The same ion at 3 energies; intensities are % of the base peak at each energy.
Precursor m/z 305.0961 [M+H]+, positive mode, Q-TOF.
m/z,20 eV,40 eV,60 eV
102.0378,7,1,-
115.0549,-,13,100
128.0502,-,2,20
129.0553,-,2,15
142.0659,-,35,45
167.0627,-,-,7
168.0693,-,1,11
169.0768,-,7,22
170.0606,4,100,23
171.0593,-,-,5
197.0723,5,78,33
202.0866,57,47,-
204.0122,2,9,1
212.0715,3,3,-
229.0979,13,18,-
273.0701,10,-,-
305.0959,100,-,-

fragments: 229.0979 C13H13N2O2+; 197.0723 C12H9N2O+; 170.0606 C11H8NO+; 169.0768 C11H9N2+; 142.0659 C10H8N+; 128.0502 C9H6N+
formula: C15H16N2O3S
smiles: COC(=O)c1cnc2ccccc2c1N1CCS(=O)CC1
